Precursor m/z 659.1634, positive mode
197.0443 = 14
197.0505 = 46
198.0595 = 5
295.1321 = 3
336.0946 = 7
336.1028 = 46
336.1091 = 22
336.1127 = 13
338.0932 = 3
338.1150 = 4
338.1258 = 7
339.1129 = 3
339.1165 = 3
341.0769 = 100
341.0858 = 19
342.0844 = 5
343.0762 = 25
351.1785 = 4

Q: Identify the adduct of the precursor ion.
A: [2M+Na]+
Q: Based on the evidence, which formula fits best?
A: C15H15ClN4O2
Q: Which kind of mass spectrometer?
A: Bruker timsTOF Pro 2
Q: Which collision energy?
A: 40 eV
Q: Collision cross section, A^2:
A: 256.3
